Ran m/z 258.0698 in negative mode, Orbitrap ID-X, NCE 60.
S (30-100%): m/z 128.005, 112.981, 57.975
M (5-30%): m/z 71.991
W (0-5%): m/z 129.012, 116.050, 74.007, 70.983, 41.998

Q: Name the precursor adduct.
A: [M-H]-
Q: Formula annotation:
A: C13H13N3OS
Q: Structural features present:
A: lactam, benzene ring, indole
Q: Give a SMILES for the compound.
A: CN1C(=O)C(Cc2c[nH]c3ccccc23)NC1=S
Q: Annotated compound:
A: Necrostatin-1
